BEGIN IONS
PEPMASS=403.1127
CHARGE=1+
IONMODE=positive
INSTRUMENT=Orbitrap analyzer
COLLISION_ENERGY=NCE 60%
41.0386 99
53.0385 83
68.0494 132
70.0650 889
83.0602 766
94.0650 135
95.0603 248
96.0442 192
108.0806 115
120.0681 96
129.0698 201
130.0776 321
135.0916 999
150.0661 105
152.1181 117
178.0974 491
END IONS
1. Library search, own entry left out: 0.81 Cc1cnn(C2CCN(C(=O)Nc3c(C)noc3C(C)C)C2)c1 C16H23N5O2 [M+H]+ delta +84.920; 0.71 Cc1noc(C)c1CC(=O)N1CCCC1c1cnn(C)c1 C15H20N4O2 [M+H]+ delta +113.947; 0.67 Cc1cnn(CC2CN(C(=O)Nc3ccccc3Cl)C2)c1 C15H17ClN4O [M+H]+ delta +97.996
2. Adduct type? [M+H]+
3. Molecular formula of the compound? C19H23BrN4O
4. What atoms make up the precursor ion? C19H24BrN4O+
5. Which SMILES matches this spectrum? Cc1cnn(C2CCN(C(=O)NCC3(c4cccc(Br)c4)CC3)C2)c1
